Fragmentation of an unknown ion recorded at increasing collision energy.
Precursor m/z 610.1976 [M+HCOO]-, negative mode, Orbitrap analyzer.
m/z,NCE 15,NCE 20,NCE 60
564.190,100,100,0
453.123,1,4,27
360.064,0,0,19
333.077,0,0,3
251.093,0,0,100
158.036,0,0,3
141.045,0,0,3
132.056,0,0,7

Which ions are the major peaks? 564.190 C31H27ClN7O2-; 453.123 C25H18ClN6O-. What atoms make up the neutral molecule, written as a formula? C31H28ClN7O2. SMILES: CN(C)CC=CC(=O)Nc1ccc(C(=O)Nc2cccc(Nc3ncc(Cl)c(-c4c[nH]c5ccccc45)n3)c2)cc1. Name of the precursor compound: THZ1.
